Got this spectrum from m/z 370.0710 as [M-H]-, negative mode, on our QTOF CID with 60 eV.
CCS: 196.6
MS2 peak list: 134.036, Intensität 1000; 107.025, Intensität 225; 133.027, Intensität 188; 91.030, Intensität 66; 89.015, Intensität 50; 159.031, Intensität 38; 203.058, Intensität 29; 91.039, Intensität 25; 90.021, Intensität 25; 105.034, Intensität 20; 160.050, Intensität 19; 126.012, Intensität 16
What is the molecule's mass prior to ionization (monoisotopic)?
371.0785
Determine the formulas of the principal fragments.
134.036 C6H4N3O-, 107.025 C5H3N2O-, 91.030 C5H3N2-
Formula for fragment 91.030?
C5H3N2-
Q: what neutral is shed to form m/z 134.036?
C11H9ClN2O2
Give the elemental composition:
C17H14ClN5O3
Write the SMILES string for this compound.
O=C(NC1CCN(c2cccc(Cl)c2)C1=O)c1ccc2[nH]c(=O)[nH]c2n1
